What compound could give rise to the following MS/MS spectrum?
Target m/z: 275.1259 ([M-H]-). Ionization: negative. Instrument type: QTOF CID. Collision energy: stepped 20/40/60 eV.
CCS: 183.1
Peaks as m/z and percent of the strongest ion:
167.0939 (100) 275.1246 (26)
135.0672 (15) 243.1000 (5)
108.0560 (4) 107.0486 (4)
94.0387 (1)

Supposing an [M-H]- ion, M works out to 275.1259 + 1.0073 = 276.1332 Da.
Accurate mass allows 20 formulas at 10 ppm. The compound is C12H16N6O2 (-1.1 ppm, 8 rings plus double bonds).
Fragment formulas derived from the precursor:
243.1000 C11H11N6O-, loss of methanol (CH4O)
167.0939 C7H11N4O-, loss of C5H4N2O
135.0672 C6H7N4-, loss of C6H8N2O2
108.0560 C5H6N3-, loss of C7H9N3O2
Bond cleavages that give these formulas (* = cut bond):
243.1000 *C1CN(C(=O)Cn2cccn2)CC1c1c[nH]nn1
167.0939 *N1CC(OC)C(c2c[nH]nn2)C1
135.0672 *C1CN(*)CC1c1c[nH]nn1
Pretty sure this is COC1CN(C(=O)Cn2cccn2)CC1c1c[nH]nn1 - formula checks out as C12H16N6O2.
